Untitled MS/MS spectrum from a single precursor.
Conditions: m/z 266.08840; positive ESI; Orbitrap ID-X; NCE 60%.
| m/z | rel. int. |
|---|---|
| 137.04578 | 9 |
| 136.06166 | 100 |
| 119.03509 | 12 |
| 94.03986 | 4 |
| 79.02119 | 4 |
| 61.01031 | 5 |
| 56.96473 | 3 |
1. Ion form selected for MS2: [M+H]+
2. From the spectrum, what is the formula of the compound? C10H11N5O4
3. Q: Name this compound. Adenosine dialdehyde
4. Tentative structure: Nc1ncnc2c1ncn2C(C=O)OC(C=O)CO
